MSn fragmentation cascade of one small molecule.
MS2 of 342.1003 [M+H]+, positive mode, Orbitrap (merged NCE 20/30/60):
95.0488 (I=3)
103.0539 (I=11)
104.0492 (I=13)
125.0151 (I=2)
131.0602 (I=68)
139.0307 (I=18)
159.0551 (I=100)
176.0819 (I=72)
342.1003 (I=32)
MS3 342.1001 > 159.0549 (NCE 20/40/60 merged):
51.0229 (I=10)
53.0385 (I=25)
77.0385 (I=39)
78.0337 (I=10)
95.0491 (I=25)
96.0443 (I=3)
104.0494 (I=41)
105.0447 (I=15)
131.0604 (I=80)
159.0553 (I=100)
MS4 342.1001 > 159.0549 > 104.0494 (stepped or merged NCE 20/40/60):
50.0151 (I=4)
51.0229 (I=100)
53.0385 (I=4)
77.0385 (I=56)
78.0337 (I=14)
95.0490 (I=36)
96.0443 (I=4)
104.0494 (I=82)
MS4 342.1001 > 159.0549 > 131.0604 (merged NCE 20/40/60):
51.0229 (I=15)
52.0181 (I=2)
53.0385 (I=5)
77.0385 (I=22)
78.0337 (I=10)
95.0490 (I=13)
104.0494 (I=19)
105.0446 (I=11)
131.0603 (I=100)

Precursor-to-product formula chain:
C18H17ClN3O2+ -(C9H10ClNO)-> C9H7N2O+ -(C2HNO)-> C7H6N+
C18H17ClN3O2+ -(C9H10ClNO)-> C9H7N2O+ -(CO)-> C8H7N2+
1. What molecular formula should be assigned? C18H16ClN3O2
2. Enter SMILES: O=C(CCc1cccc(Cl)c1)NCc1nccnc1-c1ccco1
